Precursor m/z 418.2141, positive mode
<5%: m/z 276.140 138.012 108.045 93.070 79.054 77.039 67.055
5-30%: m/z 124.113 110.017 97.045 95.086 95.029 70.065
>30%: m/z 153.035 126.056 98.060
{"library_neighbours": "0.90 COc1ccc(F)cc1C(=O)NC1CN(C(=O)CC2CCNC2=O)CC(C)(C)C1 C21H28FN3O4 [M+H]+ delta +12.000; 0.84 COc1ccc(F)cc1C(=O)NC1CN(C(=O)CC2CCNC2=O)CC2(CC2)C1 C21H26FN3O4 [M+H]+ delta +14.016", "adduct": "[M+H]+", "formula": "C22H28FN3O4", "precursor_ion": "C22H29FN3O4+", "fragments": "153.035 C8H6FO2+; 124.113 C8H14N+; 98.060 C5H8NO+; 97.045 C6H6F+; 95.086 C7H11+; 95.029 C6H4F+; 79.054 C6H7+; 70.065 C4H8N+", "rdbe": "10", "smiles": "COc1ccc(F)cc1C(=O)NC1CN(C(=O)CC2CCNC2=O)CCC12CCC2", "name": "5-fluoro-2-methoxy-N-{7-[2-(2-oxopyrrolidin-3-yl)acetyl]-7-azaspiro[3.5]nonan-5-yl}benzamide", "instrument": "Bruker timsTOF Pro 2", "collision_energy": "60 eV", "ccs": "190.4"}
